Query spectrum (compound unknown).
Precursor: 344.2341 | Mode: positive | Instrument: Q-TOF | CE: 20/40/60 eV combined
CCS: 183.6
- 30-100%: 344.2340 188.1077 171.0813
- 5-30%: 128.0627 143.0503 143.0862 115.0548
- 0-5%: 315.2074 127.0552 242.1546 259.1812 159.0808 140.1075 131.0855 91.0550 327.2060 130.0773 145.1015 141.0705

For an [M+H]+ ion, the uncharged species has mass 344.2341 - 1.0073 = 343.2268 Da.
For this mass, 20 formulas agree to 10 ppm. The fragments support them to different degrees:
C12H31ClFN7O +1.6 ppm, 34%
C11H31FN7O2P +2.1 ppm, 76%
C20H29N3O2 +2.5 ppm, 99%
C10H27F2N9O2 +3.6 ppm, 70%
C15H30ClN7 +5.0 ppm, 71%
Selected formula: C20H29N3O2 (error +2.5 ppm, RDBE 8).
Working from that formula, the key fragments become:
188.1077 C12H14NO+, loss of C8H16N2O
171.0813 C12H11O+, loss of C8H19N3O
143.0862 C11H11+, loss of C9H19N3O2
143.0503 C10H7O+, loss of C10H23N3O
128.0627 C10H8+, loss of C10H22N3O2
Which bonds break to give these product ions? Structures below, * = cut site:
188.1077 *C(=O)c1ccc2c(c1)C(CN)CCC2
171.0813 *CC1CCCc2ccc(C(*)=O)cc21
143.0862 *CC1CCCc2ccc(*)cc21
128.0627 *c1ccc2c(c1)C(*)CCC2
Pretty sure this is CC1(C)CN(C(=O)c2ccc3c(c2)C(CN)CCC3)CC2(CNC2)O1 - formula checks out as C20H29N3O2.
